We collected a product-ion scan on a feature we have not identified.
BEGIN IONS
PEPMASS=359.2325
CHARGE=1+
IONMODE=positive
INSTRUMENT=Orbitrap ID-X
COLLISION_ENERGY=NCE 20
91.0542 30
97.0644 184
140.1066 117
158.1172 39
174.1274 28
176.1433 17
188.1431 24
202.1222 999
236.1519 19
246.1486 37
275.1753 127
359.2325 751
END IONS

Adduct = [M+H]+
Neutral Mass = 358.2256
Precursor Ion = C21H31N2O3+
Fragments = 275.1753 C16H23N2O2+; 246.1486 C15H20NO2+; 202.1222 C13H16NO+; 158.1172 C8H16NO2+; 140.1066 C8H14NO+; 97.0644 C6H9O+; 91.0542 C7H7+
Diagnostic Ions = 91.0542 = benzyl/tropylium
Formula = C21H30N2O3
Rdbe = 8
Groups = urea; benzene ring; piperidine; morpholine
Smiles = O=C(N1CCC(Cc2ccccc2)CC1)N1CCOC2(CCCOC2)C1
